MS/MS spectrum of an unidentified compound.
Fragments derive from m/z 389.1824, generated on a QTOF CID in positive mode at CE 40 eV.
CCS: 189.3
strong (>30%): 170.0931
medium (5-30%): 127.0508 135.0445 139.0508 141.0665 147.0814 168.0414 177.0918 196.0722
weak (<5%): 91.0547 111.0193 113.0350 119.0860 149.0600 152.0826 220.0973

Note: [M+H]+ assumed; M = 389.1824 - 1.0073 = 388.1751 Da.
99 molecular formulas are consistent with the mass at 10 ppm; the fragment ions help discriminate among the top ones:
C12H24N10O3S -0.6 ppm, 100%
C19H24N4O5 +1.2 ppm, 100%
C16H25FN4O6 -1.8 ppm, 100%
C14H25ClN8O3 +3.4 ppm, 100%
C13H25N8O4P +3.8 ppm, 100%
Candidate C19H24N4O5 preferred (+1.2 ppm, RDBE 10); candidates such as C12H24N10O3S achieve the same coverage only with more heteroatom kinds.
Breaking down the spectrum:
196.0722 C8H10N3O3+, loss of C11H15NO2
170.0931 C7H12N3O2+, loss of C12H13NO3
141.0665 C6H9N2O2+, loss of C13H16N2O3
139.0508 C6H7N2O2+, loss of C13H18N2O3
127.0508 C5H7N2O2+, loss of C14H18N2O3
Assigned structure CN1C(=O)NC2(CCN(C(=O)NCC(C)(C)c3ccc4c(c3)OCO4)C2)C1=O; molecular formula C19H24N4O5.
